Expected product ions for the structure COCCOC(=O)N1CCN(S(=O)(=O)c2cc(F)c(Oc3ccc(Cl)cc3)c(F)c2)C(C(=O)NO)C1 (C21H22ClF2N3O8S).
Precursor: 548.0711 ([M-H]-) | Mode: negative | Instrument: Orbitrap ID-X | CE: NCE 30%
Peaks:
231.098  100%
302.969  55%
126.995  53% = C6H4ClO-
127.015  25%
387.000  15%
239.007  13%
111.056  6% = C5H7N2O-
466.096  5%
